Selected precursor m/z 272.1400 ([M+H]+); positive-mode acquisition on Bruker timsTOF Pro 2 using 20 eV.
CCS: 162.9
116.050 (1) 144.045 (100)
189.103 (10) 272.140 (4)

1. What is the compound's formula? C15H17N3O2
2. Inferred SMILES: CC1CN(C(=O)c2ccc3cc[nH]c3c2)CC1C(N)=O
